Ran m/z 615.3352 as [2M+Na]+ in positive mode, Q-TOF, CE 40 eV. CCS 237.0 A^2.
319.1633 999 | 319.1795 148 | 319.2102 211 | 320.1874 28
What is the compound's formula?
C15H24N2O4
What's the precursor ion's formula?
C30H48N4NaO8+
